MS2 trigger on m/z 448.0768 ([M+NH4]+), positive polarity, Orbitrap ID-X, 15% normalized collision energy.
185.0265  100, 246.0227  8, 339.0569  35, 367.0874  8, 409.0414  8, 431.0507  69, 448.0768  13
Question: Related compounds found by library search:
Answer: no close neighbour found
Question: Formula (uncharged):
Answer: C17H19ClN2O5S2
Question: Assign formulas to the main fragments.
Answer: 431.0507 C17H20ClN2O5S2+; 367.0874 C17H20ClN2O3S+; 339.0569 C15H16ClN2O3S+; 185.0265 C8H9O3S+
Question: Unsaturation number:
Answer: 9
Question: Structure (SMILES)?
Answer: COc1ccc(S(=O)(=O)Nc2ccc(Cl)c(N3CCCS3(=O)=O)c2)cc1C
